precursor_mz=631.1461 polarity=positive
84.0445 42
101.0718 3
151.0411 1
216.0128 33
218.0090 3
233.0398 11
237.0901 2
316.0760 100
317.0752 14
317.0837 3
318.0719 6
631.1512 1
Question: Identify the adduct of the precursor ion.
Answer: [2M+H]+
Question: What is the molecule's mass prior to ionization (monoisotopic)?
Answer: 315.0689
Question: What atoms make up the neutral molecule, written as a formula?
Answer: C12H14FN3O4S
Question: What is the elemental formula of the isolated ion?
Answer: C24H29F2N6O8S2+
Question: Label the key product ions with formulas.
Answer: 316.0760 C12H15FN3O4S+; 216.0128 C8H7FNO3S+; 84.0445 C4H6NO+
Question: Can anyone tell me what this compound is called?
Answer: 5-fluoro-2-methanesulfonamido-N-(5-oxopyrrolidin-3-yl)benzamide
Question: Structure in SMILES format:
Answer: CS(=O)(=O)Nc1ccc(F)cc1C(=O)NC1CNC(=O)C1
Question: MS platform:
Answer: Bruker timsTOF Pro 2
Question: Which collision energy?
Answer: 20/40/60 eV combined
Question: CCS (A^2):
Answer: 214.7
